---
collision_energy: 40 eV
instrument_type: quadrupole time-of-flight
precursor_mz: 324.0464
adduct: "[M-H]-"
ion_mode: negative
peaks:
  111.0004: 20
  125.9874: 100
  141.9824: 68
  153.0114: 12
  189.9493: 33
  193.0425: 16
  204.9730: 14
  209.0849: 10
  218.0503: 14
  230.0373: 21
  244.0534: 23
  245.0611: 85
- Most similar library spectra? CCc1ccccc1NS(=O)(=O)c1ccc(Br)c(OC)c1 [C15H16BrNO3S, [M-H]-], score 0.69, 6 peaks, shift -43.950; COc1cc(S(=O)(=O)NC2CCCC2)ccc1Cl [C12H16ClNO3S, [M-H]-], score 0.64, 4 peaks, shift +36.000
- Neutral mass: 325.0539
- Possible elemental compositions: C15H16ClNO3S (-0.8 ppm), C14H13FNO5P (+6.6 ppm), C11H15ClF2N3O2P (-6.7 ppm); 80 CHNOPSFCl formulas within 10 ppm
- Elemental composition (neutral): C15H16ClNO3S
- Which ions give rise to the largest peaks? 189.9493 C6H3ClO3S-, 125.9874 C6H3ClO-, 111.0004 C6H4Cl-
- What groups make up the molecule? methoxy, aniline nitrogen, sulfonamide, benzene ring, aryl chloride
- Deduced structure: COc1cc(S(=O)(=O)Nc2ccc(C)cc2C)ccc1Cl
